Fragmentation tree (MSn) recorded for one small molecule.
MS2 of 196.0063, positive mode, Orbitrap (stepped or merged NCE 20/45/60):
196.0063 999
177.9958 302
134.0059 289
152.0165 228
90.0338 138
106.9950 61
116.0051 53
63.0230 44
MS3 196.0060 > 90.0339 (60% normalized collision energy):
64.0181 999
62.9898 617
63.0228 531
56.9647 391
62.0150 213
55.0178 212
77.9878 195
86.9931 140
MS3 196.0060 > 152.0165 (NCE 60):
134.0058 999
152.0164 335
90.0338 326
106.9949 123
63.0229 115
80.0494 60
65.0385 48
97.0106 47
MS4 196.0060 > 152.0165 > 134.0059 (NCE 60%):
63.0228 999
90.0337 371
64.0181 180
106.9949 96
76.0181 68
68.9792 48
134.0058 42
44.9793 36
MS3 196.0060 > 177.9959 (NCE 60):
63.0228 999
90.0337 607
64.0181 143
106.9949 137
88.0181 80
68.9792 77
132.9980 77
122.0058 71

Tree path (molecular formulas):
C8H6NO3S+ -(CO2)-> C7H6NOS+ -(H2O)-> C7H4NS+
C8H6NO3S+ -(H2O)-> C8H4NO2S+
- Precursor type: [M+H]+
- Deduce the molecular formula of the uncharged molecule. C8H5NO3S
- Enter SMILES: O=C(O)c1cc2cc[nH]c(=O)c2s1
